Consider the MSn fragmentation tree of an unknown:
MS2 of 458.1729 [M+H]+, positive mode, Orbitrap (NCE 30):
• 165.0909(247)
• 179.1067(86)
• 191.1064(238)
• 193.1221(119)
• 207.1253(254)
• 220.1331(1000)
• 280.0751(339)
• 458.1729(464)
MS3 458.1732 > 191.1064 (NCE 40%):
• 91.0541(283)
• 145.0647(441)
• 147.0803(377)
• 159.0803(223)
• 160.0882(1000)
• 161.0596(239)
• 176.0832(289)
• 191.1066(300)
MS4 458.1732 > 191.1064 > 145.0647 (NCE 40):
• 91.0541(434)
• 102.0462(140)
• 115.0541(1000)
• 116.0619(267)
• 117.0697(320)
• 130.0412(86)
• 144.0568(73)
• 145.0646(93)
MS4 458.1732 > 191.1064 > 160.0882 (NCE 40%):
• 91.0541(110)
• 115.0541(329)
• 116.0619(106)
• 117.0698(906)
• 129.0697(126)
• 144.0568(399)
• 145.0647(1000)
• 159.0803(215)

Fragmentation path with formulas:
C23H28N3O5S+ -(C11H13N3O3S)-> C12H15O2+ -(C2H6O)-> C10H9O+
C23H28N3O5S+ -(C11H13N3O3S)-> C12H15O2+ -(CH3O)-> C11H12O+
formula: C23H27N3O5S
smiles: CCOC(=O)c1sc2nc(CN3CCc4cc(OC)c(OC)cc4C3C)[nH]c(=O)c2c1C
